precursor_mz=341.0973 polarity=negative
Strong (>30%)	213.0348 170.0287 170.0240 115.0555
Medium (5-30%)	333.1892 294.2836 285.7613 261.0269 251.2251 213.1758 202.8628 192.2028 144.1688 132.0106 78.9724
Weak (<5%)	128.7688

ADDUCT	[M-H]-
FORMULA	C18H18N2O3S
FRAGMENTS	170.0287 C7H8NO2S-; 115.0555 C9H7-; 78.9724 HNO2S-
RDBE	11
GROUPS	amide, sulfonamide, benzene ring
SMILES	Cc1ccc(S(N)(=O)=O)c(C(=O)NC2C3Cc4ccccc4C32)c1
NAME	N-{1H,1aH,6H,6aH-cyclopropa[a]inden-1-yl}-5-methyl-2-sulfamoylbenzamide
INSTRUMENT	Bruker timsTOF Pro 2
COLLISION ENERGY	40 eV
CCS	194.2
